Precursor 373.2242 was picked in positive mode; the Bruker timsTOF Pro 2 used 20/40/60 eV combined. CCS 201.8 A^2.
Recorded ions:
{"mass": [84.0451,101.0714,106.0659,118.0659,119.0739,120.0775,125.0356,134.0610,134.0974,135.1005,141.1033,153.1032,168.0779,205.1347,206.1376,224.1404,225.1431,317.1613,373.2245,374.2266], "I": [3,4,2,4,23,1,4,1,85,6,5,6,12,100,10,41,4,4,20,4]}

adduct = [M+H]+
formula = C20H28N4O3
smiles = CCc1ccccc1NC(=O)CN(C)CC(=O)Nc1cc(C(C)(C)C)no1
name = N-(3-tert-butyl-1,2-oxazol-5-yl)-2-({[(2-ethylphenyl)carbamoyl]methyl}(methyl)amino)acetamide
